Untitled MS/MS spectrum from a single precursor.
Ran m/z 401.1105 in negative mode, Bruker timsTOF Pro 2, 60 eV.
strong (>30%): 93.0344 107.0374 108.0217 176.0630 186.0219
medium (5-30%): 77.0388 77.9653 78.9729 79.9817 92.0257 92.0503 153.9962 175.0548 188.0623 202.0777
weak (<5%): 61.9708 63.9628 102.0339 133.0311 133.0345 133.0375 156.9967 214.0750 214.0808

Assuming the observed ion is [M-H]-, M is 401.1105 + 1.0073 = 402.1178 Da.
Formula: C19H19FN4O3S, +3.9 ppm, RDBE 12 (one of 179 candidates at 10 ppm).
Interpreting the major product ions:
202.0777 C11H9FN3-, loss of C8H9NO3S
188.0623 C10H7FN3-, loss of C9H11NO3S
186.0219 C7H8NO3S-, loss of C12H10FN3
176.0630 C9H7FN3-, loss of C10H11NO3S
153.9962 C6H4NO2S-, loss of C13H14FN3O
93.0344 C6H5O-, loss of C13H13FN4O2S
79.9817 H2NO2S-, loss of C19H16FN3O
78.9729 HNO2S-, loss of C19H17FN3O
77.9653 NO2S-, loss of C19H18FN3O
What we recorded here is N-[3-(4-fluorophenyl)-5H,6H,7H,8H-[1,2,4]triazolo[4,3-a]pyridin-6-yl]-2-methoxybenzene-1-sulfonamide, with formula C19H19FN4O3S and SMILES O=S(=O)(NC1CCc2nnc(-c3ccc(F)cc3)n2C1)c1ccccc1OC.
